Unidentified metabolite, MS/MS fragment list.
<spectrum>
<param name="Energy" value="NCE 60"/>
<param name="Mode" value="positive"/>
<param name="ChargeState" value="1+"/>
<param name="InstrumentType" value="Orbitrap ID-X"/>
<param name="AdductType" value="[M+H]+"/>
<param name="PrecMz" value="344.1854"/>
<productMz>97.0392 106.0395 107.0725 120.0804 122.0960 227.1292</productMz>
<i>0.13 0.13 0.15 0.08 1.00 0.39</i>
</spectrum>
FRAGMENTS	122.0960 C8H12N+; 120.0804 C8H10N+; 107.0725 C7H9N+
FORMULA	C21H21N5
RDBE	14
SMILES	Cc1ccc(Nc2c(-c3ccc(N(C)C)cc3)nc3ncccn23)cc1
